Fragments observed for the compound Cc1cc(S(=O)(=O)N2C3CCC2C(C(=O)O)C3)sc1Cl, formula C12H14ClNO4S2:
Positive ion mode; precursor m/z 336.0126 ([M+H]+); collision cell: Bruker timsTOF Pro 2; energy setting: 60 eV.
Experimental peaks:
# m/z,intensity,Annotation
78.941,14.8,
80.050,4.8,C5H6N+
87.000,62.8,
94.995,3.4,C5H3S+
118.972,100.0,C4H4ClS+
130.972,16.2,C5H4ClS+
146.968,13.4,
194.934,3.2,C5H4ClO2S2+
Collision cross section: 165.0
